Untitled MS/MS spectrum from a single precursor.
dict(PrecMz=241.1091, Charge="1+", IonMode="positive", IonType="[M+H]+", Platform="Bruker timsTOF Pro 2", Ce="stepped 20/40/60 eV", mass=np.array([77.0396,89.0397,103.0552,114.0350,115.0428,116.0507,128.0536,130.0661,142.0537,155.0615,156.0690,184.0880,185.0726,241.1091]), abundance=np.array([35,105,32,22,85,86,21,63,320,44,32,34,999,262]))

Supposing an [M+H]+ ion, M works out to 241.1091 - 1.0073 = 240.1018 Da.
Of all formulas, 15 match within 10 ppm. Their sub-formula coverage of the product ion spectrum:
C5H14ClFN8 +1.8 ppm, 70%
C10H13FN4O2 -1.8 ppm, 22%
C13H12N4O +3.0 ppm, 99%
Highest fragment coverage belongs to C13H12N4O, which deviates by +3.0 ppm and has RDBE 10.
Fragments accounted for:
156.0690 C10H8N2+, loss of C3H5N2O
155.0615 C10H7N2+, loss of C3H6N2O
142.0537 C9H6N2+, loss of C4H7N2O
77.0396 C6H5+, loss of C7H8N4O; phenyl
Here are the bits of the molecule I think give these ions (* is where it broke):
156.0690 *c1cc(C)n(-c2ccccc2)n1
155.0615 *c1cc(C)n(-c2ccccc2)n1
142.0537 *c1cc(*)n(-c2ccccc2)n1
77.0396 *c1ccccc1
Verdict: 3-methyl-5-(5-methyl-1-phenyl-1H-pyrazol-3-yl)-1,2,4-oxadiazole, formula C13H12N4O, SMILES Cc1noc(-c2cc(C)n(-c3ccccc3)n2)n1.
